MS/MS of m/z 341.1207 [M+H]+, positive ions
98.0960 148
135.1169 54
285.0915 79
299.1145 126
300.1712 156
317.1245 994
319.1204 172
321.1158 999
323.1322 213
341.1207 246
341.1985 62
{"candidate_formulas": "C20H20O3S (+0.3 ppm), C12H19ClF6N2 (-2.0 ppm), C14H26Cl2N2OS (-2.5 ppm), C15H15F3N4O2 (-3.8 ppm), C13H17FN6O2S (+4.9 ppm); 40 CHNOPSFCl formulas within 5 ppm", "formula": "C15H15F3N4O2", "fragments": "321.1158 C15H15F2N4O2+, 285.0915 C15H12FN3O2+", "groups": "amide; benzene ring; pyrazole; trifluoromethyl", "smiles": "CCC(=O)Nc1ccc(NC(=O)c2cc(C(F)(F)F)nn2C)cc1", "instrument": "Orbitrap ID-X", "collision_energy": "NCE 15%"}
